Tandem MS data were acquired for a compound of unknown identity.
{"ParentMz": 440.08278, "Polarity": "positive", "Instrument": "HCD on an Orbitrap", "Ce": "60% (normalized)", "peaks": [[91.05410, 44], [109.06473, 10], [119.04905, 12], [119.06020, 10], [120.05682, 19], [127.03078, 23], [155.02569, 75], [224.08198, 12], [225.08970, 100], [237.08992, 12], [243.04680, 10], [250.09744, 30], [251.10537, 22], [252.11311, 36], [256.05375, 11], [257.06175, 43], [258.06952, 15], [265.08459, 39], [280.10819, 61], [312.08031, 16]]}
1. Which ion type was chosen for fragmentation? [M+H]+
2. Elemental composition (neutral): C22H18ClN3O3S
3. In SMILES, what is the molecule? CC(Oc1cccc(Cl)c1)C(=O)Nc1ccc2c(c1)Sc1ncccc1C(=O)N2C
4. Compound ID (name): 2-(3-chlorophenoxy)-N-(6-methyl-5-oxo-5,6-dihydropyrido[2,3-b][1,5]benzothiazepin-9-yl)propanamide
